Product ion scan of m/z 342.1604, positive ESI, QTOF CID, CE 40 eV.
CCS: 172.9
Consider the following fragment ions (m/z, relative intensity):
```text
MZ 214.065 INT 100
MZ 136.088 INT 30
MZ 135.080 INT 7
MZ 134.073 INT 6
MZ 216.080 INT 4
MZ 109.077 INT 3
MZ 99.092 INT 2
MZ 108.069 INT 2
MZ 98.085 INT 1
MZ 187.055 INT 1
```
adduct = [M+H]+
formula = C14H23N5O3S
name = 1-{5-methanesulfonyl-1-methyl-1H,4H,5H,6H,7H-pyrazolo[4,3-c]pyridine-4-carbonyl}-4-methylpiperazine
smiles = O=S(C)(=O)N1CCc2c(cnn2C)C1C(=O)N1CCN(C)CC1
